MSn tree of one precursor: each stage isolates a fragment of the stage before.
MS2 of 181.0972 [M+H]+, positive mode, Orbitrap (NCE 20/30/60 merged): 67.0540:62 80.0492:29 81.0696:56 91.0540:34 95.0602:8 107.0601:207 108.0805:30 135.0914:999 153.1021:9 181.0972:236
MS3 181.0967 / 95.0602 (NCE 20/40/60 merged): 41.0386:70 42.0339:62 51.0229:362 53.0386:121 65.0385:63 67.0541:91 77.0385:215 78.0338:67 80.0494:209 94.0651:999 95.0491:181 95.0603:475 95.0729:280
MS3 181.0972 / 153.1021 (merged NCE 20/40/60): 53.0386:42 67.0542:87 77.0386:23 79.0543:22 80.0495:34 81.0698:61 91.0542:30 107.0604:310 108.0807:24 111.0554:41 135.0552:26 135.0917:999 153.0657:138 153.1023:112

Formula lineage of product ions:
C9H13N2O2+, minus C4H6O2 gives C5H7N2+
C9H13N2O2+, minus CO gives C8H13N2O+
Question: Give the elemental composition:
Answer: C9H12N2O2
Question: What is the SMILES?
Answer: O=C(O)Cc1n[nH]c2c1CCCC2
